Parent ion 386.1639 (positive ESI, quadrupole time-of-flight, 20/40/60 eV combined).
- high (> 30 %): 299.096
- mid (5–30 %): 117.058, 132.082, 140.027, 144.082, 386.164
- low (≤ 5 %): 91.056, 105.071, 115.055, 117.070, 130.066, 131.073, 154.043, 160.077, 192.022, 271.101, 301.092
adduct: [M+K]+
formula: C19H26FN3O2
precursor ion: C19H26FKN3O2+
fragments: 299.096 C15H17FKN2O+
smiles: CC(=O)N1CCC(NC(=O)CN2CCCc3c(C)ccc(F)c32)CC1
name: N-(1-acetylpiperidin-4-yl)-2-(8-fluoro-5-methyl-1,2,3,4-tetrahydroquinolin-1-yl)acetamide
